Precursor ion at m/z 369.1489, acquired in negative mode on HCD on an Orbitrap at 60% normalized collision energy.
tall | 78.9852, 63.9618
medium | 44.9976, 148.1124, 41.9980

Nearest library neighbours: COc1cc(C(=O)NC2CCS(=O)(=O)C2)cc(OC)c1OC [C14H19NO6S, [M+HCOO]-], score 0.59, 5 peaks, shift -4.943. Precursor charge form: [M+HCOO]-. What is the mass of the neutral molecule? 324.1508. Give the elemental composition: C16H24N2O3S. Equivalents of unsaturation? 6. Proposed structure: CC(C)(C)c1ccc(NC(=O)N2CCC(S(C)(=O)=O)C2)cc1.
